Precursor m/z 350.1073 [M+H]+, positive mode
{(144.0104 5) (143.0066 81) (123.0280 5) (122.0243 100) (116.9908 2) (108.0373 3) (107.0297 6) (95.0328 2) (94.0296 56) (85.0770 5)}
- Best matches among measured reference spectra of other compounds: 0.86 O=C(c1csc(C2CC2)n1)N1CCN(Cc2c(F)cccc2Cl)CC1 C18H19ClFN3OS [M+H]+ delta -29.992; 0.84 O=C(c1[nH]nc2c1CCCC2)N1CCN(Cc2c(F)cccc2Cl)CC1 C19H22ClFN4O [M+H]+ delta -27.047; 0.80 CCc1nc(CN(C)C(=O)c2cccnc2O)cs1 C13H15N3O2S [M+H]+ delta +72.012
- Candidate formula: C17H17ClFN3O2
- Sum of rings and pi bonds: 10
- Predicted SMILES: O=C(c1ccc(=O)[nH]c1)N1CCN(Cc2cc(Cl)ccc2F)CC1
- Name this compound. 5-{4-[(5-chloro-2-fluorophenyl)methyl]piperazine-1-carbonyl}-1,2-dihydropyridin-2-one
- Instrument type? Bruker timsTOF Pro 2
- Energy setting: 60 eV
- Collision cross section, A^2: 185.5
